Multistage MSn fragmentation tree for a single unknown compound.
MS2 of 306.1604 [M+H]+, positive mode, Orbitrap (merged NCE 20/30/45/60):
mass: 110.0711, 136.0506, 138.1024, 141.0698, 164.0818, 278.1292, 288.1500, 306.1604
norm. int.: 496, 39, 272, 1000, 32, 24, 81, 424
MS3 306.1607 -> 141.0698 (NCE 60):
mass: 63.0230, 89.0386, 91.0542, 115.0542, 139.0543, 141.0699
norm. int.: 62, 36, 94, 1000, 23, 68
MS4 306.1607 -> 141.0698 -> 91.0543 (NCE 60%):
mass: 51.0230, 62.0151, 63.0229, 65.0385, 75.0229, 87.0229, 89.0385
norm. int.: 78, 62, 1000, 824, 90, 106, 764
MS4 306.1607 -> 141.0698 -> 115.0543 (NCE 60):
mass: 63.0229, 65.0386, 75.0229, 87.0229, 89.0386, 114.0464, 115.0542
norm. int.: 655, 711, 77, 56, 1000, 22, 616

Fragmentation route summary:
C19H20N3O+ -(C8H11N3O)-> C11H9+ -(C4H2)-> C7H7+
C19H20N3O+ -(C8H11N3O)-> C11H9+ -(C2H2)-> C9H7+
Molecular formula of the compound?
C19H19N3O
Suggested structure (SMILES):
O=C(Cc1ccc2ccccc2c1)Nc1cc(C2CCC2)[nH]n1
Proper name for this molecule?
CDK5 inhibitor 20-223
